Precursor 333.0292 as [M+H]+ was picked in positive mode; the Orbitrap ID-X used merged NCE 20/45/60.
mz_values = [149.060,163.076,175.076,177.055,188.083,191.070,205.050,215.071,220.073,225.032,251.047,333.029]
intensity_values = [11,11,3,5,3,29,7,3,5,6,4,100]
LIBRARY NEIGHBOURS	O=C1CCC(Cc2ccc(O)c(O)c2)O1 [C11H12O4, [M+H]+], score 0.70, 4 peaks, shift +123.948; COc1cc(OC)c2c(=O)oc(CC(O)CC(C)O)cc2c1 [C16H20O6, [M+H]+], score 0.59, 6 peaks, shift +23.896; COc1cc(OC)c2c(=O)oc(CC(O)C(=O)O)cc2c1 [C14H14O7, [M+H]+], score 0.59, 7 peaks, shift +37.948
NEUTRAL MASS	332.0218
FORMULA	C14H14Cl2O5
PRECURSOR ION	C14H15Cl2O5+
FRAGMENTS	191.070 C11H11O3+; 163.076 C10H11O2+; 149.060 C9H9O2+
CLASS	Phenylpropanoids and polyketides > Isocoumarins and derivatives
NP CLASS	Shikimates and Phenylpropanoids; Coumarins
GROUPS	alcohol, methoxy, benzene ring
NAME	3-(3,3-dichloro-2-hydroxypropyl)-6,8-dimethoxyisochromen-1-one
SMILES	COc1cc(OC)c2c(=O)oc(CC(O)C(Cl)Cl)cc2c1
